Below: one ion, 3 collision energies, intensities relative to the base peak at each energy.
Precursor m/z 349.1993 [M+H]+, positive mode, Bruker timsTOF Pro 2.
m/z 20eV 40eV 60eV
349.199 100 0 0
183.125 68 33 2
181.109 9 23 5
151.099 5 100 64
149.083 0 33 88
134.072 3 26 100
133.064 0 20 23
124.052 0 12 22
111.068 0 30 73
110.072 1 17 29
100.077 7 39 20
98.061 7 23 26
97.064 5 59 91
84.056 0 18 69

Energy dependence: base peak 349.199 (C16H25N6O3+) at low CE -> 134.072 (C7H8N3+) at high CE.
{"fragments": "183.125 C8H15N4O+; 181.109 C8H13N4O+; 151.099 C7H11N4+; 149.083 C7H9N4+; 134.072 C7H8N3+; 111.068 C4H7N4+; 110.072 C5H8N3+; 100.077 C5H10NO+", "formula": "C16H24N6O3", "smiles": "COC1CC(c2nc(C)n[nH]2)N(C(=O)COc2c(C)nn(C)c2C)C1"}
